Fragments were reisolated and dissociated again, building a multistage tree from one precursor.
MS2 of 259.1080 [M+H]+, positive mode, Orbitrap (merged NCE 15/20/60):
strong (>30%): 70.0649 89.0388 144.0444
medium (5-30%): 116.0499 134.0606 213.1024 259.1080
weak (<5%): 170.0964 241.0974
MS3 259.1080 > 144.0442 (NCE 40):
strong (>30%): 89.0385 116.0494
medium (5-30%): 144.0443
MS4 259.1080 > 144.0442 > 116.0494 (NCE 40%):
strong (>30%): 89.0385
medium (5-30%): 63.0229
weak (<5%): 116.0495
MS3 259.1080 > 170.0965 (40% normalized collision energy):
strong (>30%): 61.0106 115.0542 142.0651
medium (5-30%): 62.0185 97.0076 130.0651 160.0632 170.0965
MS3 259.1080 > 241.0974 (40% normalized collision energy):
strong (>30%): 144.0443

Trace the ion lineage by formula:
C14H15N2O3+ -(C5H9NO2)-> C9H6NO+ -(CO)-> C8H6N+
C14H15N2O3+ -(H2O)-> C14H13N2O2+
What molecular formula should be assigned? C14H14N2O3
Which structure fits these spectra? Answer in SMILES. c12ccccc1cc(C(=O)NC1(C(=O)O)CCC1)[nH]2
